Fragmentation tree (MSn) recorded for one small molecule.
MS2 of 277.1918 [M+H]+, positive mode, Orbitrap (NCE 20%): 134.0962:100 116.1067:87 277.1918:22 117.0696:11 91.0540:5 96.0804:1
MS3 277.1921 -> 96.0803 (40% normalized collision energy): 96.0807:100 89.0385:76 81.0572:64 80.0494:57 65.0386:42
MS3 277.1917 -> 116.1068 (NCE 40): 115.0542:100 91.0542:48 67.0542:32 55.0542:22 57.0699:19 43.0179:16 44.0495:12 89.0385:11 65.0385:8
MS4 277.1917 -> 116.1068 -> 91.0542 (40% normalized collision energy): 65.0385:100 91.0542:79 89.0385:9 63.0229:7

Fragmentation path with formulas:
C16H25N2O2+ -(C10H15NO2)-> C6H10N+
C16H25N2O2+ -(C10H11NO)-> C6H14NO+
- Give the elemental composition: C16H24N2O2
- SMILES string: CN(C(=O)C(N)CCc1ccccc1)C1CCOCC1
